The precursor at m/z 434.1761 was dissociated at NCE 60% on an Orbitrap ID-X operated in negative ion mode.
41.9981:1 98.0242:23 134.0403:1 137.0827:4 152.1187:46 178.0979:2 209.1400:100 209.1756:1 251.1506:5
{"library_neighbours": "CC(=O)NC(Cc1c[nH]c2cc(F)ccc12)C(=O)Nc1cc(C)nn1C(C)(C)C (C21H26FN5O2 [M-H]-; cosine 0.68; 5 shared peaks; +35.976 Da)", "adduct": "[M+Cl]-", "neutral_mass": "399.2071", "formula": "C21H26FN5O2", "fragments": "209.1400 C10H17N4O-; 152.1187 C8H14N3-; 98.0242 C4H4NO2-", "rdbe": "11", "smiles": "CC(=O)NC(Cc1c[nH]c2cc(F)ccc12)C(=O)Nc1cc(CC(C)(C)C)[nH]n1"}
